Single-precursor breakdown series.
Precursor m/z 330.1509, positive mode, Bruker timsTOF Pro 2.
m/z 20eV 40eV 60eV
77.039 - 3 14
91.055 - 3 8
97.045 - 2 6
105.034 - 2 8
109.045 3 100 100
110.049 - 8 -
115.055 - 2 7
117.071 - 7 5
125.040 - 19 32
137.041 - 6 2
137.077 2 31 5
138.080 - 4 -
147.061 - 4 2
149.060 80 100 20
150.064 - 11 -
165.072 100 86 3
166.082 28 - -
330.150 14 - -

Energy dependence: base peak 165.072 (C10H10FO+) at low CE -> 109.045 (C7H6F+) at high CE.
Question: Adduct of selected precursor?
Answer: [M+H]+
Question: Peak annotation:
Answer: 165.072 C10H10FO+, 137.077 C9H10F+, 125.040 C7H6FO+, 109.045 C7H6F+, 77.039 C6H5+
Question: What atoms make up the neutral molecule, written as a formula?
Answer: C19H20FNO3
Question: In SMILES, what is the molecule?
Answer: c1cc(CNC2CCCOc3ccc(F)cc32)c2c(c1)OCCO2
